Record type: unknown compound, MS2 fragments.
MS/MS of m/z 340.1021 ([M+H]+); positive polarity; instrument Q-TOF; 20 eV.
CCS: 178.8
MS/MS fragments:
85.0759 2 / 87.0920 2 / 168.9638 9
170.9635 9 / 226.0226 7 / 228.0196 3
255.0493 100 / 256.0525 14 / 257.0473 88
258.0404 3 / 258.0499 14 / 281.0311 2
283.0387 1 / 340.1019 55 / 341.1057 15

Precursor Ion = C15H23BrN3O+
Fragments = 255.0493 C11H16BrN2+; 226.0226 C10H13BrN+; 168.9638 C7H6Br+
Formula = C15H22BrN3O
Smiles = C(C)C(N)C(=O)N1CCN(Cc2ccc(Br)cc2)CC1
